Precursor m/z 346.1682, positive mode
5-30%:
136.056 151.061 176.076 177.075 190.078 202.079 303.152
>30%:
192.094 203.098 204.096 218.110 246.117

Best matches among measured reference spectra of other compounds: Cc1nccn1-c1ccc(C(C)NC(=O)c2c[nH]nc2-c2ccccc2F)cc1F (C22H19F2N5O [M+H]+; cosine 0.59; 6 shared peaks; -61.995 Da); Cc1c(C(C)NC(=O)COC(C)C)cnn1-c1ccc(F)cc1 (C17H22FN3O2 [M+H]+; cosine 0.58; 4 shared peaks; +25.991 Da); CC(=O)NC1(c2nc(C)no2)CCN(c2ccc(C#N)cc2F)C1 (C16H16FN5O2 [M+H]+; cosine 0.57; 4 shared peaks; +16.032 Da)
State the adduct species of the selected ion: [M+H]+
Which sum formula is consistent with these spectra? C17H20FN5O2
Key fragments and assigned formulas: 246.117 C12H13FN5+; 136.056 C8H7FN+
Output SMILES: CC(OCC1CC1)C(=O)Nc1cc(-n2nnnc2C2CC2)ccc1F
Chemical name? N-[5-(5-cyclopropyl-1H-1,2,3,4-tetrazol-1-yl)-2-fluorophenyl]-2-(cyclopropylmethoxy)propanamide
Which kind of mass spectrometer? Bruker timsTOF Pro 2
Which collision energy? 40 eV
Collision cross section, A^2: 187.8
